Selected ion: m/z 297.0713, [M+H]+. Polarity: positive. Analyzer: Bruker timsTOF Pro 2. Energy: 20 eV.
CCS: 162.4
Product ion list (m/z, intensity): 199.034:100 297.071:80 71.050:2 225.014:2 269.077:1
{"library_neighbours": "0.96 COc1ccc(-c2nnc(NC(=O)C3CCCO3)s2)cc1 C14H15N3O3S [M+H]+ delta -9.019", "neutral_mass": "296.0631", "candidate_formulas": "C8H17ClN6S2 (-1.5 ppm), C7H12F4N2O6 (+3.0 ppm), C13H13FN2O3S (+3.1 ppm), C8H17ClF3N2O2P (-9.5 ppm), C11H13ClN6S (+9.9 ppm); 63 CHNOPSFCl formulas within 10 ppm", "formula": "C13H13FN2O3S", "smiles": "COc1cc(F)cc2sc(NC(=O)C3CCCO3)nc12", "name": "N-(6-fluoro-4-methoxy-1,3-benzothiazol-2-yl)oxolane-2-carboxamide"}
